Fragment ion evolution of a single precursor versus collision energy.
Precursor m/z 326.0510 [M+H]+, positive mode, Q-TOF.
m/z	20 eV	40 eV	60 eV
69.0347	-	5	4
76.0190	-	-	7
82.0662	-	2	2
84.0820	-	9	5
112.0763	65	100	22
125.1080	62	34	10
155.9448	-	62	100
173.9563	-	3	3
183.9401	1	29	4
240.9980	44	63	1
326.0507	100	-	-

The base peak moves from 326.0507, C13H17BrN3O2+, at the lowest energy to 155.9448, C5H3BrN+, at the highest.
{"formula": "C13H16BrN3O2", "smiles": "CN(CCN1CCCC1=O)C(=O)c1ncccc1Br"}
